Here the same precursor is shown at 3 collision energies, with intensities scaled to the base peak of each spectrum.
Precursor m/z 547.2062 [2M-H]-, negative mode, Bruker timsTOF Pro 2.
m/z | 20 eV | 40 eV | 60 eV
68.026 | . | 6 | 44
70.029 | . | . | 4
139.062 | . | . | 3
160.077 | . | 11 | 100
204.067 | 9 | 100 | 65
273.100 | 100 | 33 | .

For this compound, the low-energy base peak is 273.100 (C13H13N4O3-) and the high-energy base peak is 160.077 (C10H10NO-).
1. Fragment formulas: 273.100 C13H13N4O3-; 204.067 C11H10NO3-; 160.077 C10H10NO-; 68.026 C2H2N3-
2. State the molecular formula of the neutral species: C13H14N4O3
3. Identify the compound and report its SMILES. C(Cn1ccnn1)C(=O)NCc1cccc(C(=O)O)c1
